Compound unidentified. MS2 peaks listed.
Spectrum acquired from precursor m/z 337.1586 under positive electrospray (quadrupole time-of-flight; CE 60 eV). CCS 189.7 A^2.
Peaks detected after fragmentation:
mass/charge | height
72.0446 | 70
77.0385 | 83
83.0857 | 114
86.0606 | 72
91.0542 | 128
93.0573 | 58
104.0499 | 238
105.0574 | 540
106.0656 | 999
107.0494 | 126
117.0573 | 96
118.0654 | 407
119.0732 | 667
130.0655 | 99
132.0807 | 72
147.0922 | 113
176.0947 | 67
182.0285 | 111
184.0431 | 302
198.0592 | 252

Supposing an [M+H]+ ion, M works out to 337.1586 - 1.0073 = 336.1513 Da.
A 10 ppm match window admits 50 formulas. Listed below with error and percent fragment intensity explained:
C15H18F2N6O +0.9 ppm, 100%
C17H24N2O3S +1.7 ppm, 100%
C18H17FN6 +4.3 ppm, 98%
Explained-intensity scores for C17H24N2O3S and C15H18F2N6O are indistinguishable; the molecular formula is C17H24N2O3S (+1.7 ppm, RDBE 7).
Assigned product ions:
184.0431 C8H10NO2S+, loss of C9H15NO
119.0732 C8H9N+, loss of C9H16NO3S
118.0654 C8H8N+, loss of C9H17NO3S
106.0656 C7H8N+, loss of C10H17NO3S
105.0574 C7H7N+, loss of C10H18NO3S
The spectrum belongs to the C17H24N2O3S compound CS(=O)(=O)c1ccc(N2CCN(CC3CCCC3)C(=O)C2)cc1.
